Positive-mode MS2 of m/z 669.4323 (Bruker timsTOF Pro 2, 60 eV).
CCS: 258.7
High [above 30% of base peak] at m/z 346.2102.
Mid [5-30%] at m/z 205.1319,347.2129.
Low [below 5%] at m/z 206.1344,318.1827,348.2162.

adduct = [2M+Na]+
formula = C17H29N3O3
fragments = 346.2102 C17H29N3NaO3+; 205.1319 C10H18N2NaO+
smiles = COC1(CNC(=O)N2CCCC2CN(C(C)=O)C2CC2)CCC1
name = 2-[(N-cyclopropylacetamido)methyl]-N-[(1-methoxycyclobutyl)methyl]pyrrolidine-1-carboxamide
